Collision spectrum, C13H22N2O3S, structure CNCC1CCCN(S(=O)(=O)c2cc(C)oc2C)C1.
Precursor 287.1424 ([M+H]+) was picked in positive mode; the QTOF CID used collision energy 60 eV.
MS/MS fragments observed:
[
Mz:67.042 I:30 ann:C4H5N+
Mz:80.050 I:72 ann:C5H6N+
Mz:81.057 I:27 ann:C5H7N+
Mz:82.066 I:999 ann:C5H8N+
Mz:84.081 I:99 ann:C5H10N+
Mz:94.066 I:54 ann:C6H8N+
Mz:95.050 I:89 ann:C6H7O+
Mz:96.081 I:351 ann:C6H10N+
Mz:98.097 I:75 ann:C6H12N+
Mz:111.045 I:446
Mz:117.000 I:36 ann:C4H5O2S+
Mz:159.012 I:88 ann:C6H7O3S+
]
Ion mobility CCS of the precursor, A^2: 165.3
